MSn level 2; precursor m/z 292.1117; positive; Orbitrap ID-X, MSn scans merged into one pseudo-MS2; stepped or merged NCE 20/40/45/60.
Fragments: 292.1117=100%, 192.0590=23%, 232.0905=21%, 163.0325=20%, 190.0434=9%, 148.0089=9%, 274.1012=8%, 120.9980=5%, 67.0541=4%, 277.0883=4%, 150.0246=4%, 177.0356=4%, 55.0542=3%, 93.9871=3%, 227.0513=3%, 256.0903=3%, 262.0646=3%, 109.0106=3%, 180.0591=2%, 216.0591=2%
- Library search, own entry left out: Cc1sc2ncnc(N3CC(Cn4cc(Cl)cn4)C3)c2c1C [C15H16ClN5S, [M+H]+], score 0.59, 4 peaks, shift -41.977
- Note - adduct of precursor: [M+H]+
- Which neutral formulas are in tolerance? C6H19ClFN7OS (0.0 ppm), C14H17N3O2S (+0.9 ppm), C12H19FNO4P (+2.9 ppm); 18 CHNOPSFCl formulas within 5 ppm
- Deduce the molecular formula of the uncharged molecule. C14H17N3O2S
- Connectivity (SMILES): CCc1cc2c(N3CC(C)C(C(=O)O)C3)ncnc2s1
